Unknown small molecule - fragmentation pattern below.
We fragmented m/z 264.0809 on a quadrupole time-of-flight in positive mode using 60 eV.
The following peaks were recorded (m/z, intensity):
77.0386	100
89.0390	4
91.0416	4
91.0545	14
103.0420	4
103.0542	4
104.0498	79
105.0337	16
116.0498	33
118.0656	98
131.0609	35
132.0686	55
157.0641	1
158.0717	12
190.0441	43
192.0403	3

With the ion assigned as [M+H]+, the free molecule has mass 264.0809 - 1.0073 = 263.0736.
Entry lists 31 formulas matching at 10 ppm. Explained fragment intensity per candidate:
C10H7F2N7 +2.0 ppm, 88%
C7H8F3N7O -2.4 ppm, 91%
C12H13N3O2S +2.9 ppm, 99%
C5H13F3N5O2P -8.6 ppm, 91%
Highest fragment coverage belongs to C12H13N3O2S, which deviates by +2.9 ppm and has RDBE 8.
Going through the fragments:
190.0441 C9H8N3S+, loss of C3H6O2 (methyl acetate or propionic acid)
158.0717 C9H8N3+, loss of C3H6O2S
77.0386 C6H5+, loss of C6H9N3O2S; phenyl
Here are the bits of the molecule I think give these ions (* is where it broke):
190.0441 *Sc1nnc(-c2ccccc2)n1C
158.0717 *c1nnc(-c2ccccc2)n1C
77.0386 *c1ccccc1
The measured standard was methyl 2-[(4-methyl-5-phenyl-4H-1,2,4-triazol-3-yl)sulfanyl]acetate (C12H13N3O2S), SMILES COC(=O)CSc1nnc(-c2ccccc2)n1C.
